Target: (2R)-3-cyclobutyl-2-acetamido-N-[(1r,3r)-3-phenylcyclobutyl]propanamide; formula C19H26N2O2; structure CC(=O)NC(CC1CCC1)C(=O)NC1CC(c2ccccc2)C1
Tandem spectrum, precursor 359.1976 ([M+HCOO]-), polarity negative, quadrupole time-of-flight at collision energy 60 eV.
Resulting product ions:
# Large, 30-100%
167.119 [C9H15N2O-]
# Medium, 5-30%
139.087 [C7H11N2O-] 151.087 [C8H11N2O-] 150.092 [C9H12NO-] 141.104 [C7H13N2O-] 140.109 [C8H14NO-]
# Small, 0-5%
165.103 [C9H13N2O-] 122.061 [C7H8NO-] 166.087 [C9H12NO2-]
